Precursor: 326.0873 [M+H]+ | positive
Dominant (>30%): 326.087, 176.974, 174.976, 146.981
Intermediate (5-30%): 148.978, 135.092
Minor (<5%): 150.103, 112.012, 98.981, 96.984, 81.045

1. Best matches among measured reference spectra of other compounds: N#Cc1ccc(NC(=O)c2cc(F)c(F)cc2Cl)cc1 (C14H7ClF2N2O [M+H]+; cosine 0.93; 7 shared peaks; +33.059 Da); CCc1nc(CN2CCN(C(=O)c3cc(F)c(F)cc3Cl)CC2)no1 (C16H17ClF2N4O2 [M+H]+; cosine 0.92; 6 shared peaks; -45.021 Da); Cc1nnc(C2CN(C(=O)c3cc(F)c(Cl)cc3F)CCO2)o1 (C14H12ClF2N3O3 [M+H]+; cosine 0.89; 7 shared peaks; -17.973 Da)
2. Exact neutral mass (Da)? 325.0793
3. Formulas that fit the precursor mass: C15H14ClF2N3O (+2.1 ppm), C9H16ClN5O6 (+3.4 ppm), C9H16ClF4N3O3 (-4.9 ppm), C9H17FN5O3PS (+8.1 ppm); 67 CHNOPSFCl formulas within 10 ppm
4. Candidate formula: C15H14ClF2N3O
5. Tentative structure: O=C(c1cc(F)c(F)cc1Cl)N1CCCC(c2ccn[nH]2)C1
6. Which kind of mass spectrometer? Bruker timsTOF Pro 2
7. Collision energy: 20/40/60 eV combined
8. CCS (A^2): 166.3
